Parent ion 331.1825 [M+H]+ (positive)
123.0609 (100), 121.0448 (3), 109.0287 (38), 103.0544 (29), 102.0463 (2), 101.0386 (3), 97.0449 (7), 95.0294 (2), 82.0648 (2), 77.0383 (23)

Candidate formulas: C19H23FN2O2 (+2.6 ppm), C13H25F3N2O4 (-4.3 ppm), C12H20F2N8O (+7.3 ppm); 39 CHNOPSFCl formulas within 10 ppm. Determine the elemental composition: C19H23FN2O2. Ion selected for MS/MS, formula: C19H24FN2O2+. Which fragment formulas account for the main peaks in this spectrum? 123.0609 C8H8F+, 109.0287 C6H5O2+, 103.0544 C8H7+. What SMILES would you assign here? Cc1ccc(F)cc1CN1CCC(NC(=O)c2ccoc2C)CC1. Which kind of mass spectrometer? Bruker timsTOF Pro 2. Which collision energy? 60 eV. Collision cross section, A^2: 177.1.
